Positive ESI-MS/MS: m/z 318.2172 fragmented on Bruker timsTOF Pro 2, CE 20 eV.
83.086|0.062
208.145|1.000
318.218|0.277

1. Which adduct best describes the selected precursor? [M+H]+
2. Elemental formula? C18H27N3O2
3. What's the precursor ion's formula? C18H28N3O2+
4. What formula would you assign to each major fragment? 208.145 C11H18N3O+, 83.086 C6H11+
5. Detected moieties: amide, tertiary amine, pyridine, piperazine
6. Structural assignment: Cn1ccc(CN2CCN(C(=O)C3CCCCC3)CC2)cc1=O
